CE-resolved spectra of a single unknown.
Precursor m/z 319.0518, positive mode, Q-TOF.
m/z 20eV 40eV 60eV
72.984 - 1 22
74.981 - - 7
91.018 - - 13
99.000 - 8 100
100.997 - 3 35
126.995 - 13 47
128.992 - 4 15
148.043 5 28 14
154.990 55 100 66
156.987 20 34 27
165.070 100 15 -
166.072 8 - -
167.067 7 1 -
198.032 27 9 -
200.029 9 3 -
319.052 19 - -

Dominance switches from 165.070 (C5H13N2O2S+) to 99.000 (C5H4Cl+) across the collision energy range.
- Which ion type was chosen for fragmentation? [M+H]+
- What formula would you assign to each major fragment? 198.032 C9H9ClNO2+, 165.070 C5H13N2O2S+, 154.990 C7H4ClO2+, 148.043 C5H10NO2S+, 126.995 C6H4ClO+, 99.000 C5H4Cl+, 91.018 C6H3O+
- State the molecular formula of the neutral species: C12H15ClN2O4S
- Which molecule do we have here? 3-chloro-N-[2-(1,1-dioxo-1lambda6,2-thiazolidin-2-yl)ethyl]-4-hydroxybenzamide
- Structure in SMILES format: O=C(NCCN1CCCS1(=O)=O)c1ccc(O)c(Cl)c1
